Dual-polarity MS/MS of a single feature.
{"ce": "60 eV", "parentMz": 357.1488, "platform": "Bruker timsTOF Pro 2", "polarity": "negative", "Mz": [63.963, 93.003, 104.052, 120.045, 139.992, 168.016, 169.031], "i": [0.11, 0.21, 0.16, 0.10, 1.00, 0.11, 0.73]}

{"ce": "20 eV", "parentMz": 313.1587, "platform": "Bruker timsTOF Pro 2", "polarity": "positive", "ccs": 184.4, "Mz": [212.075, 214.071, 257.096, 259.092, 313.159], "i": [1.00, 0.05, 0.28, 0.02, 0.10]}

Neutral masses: 312.1506 from 357.1488 as [M+HCOO]-, 312.1514 from 313.1587 as [M+H]+.
formula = C15H24N2O3S
fragments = from the [M+HCOO]- precursor, 139.992 C6H4O2S-; 104.052 C7H6N-; 93.003 C2H5O2S-; 63.963 O2S-
smiles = CCS(=O)(=O)c1ccc(N(C)CC(=O)NC(C)(C)C)cc1
